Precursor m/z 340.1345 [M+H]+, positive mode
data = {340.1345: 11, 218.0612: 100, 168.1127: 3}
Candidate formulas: C11H20F2N5O3P (+0.1 ppm), C20H18FNO3 (+0.4 ppm), C9H21ClF3N5O3 (-3.8 ppm), C12H25N3O4S2 (-4.2 ppm), C10H19F2N7O2S (-4.9 ppm); 30 CHNOPSFCl formulas within 5 ppm
What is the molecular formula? C20H18FNO3
Assign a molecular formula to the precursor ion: C20H19FNO3+
Proposed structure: c1cc(OCc2ccc(C(=O)Nc3ccc(F)cc3)o2)cc(C)c1C
MS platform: Orbitrap ID-X
Which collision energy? 15% (normalized)
